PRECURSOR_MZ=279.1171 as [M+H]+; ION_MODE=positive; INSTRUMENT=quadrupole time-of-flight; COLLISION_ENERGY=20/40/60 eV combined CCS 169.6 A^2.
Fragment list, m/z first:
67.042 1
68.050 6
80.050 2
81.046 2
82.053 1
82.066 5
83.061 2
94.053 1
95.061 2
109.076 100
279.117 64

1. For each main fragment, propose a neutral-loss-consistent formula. 109.076 C6H9N2+
2. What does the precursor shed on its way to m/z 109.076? C8H10O2S
3. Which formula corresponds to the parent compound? C14H18N2O2S
4. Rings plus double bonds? 7
5. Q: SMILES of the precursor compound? c1(C)ccc(S(=O)(=O)CCc2cnn(C)c2)cc1C
